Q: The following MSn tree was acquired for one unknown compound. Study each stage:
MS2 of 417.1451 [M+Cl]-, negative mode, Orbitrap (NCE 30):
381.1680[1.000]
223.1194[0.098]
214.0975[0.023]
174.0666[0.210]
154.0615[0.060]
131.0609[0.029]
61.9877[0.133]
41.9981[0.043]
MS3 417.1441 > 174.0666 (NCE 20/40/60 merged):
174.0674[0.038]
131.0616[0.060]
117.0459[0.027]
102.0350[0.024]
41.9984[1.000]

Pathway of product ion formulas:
C19H22ClN6O3- -(C10H14ClN3O2)-> C9H8N3O-
Q: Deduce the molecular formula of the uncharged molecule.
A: C19H22N6O3
Q: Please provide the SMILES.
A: Cn1c(N2CCC(NC(=O)Cn3cnc4ccccc43)C2)cc(=O)n(C)c1=O
